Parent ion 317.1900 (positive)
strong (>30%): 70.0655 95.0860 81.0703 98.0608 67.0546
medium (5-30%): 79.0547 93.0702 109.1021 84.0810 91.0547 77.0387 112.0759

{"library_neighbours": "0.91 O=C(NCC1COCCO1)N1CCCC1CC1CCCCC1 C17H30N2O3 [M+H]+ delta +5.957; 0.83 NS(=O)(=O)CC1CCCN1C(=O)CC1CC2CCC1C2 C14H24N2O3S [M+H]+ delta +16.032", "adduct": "[M+H]+", "neutral_mass": "316.1821", "candidate_formulas": "C15H28N2O3S (+2.1 ppm), C10H23F3N6O2 (-2.3 ppm), C12H27ClF2N4O (-4.5 ppm), C16H21FN6 (+4.9 ppm), C16H29O4P (+7.5 ppm); 21 CHNOPSFCl formulas within 10 ppm", "formula": "C15H28N2O3S", "diagnostic_ions": "70.0655 = pyrrolinium (proline/pyrrolidine immonium)", "groups": "sulfone; urea; pyrrolidine", "smiles": "CS(=O)(=O)CCNC(=O)N1CCCC1CC1CCCCC1", "name": "2-(cyclohexylmethyl)-N-(2-methanesulfonylethyl)pyrrolidine-1-carboxamide", "instrument": "Bruker timsTOF Pro 2", "collision_energy": "60 eV", "ccs": "177.2"}
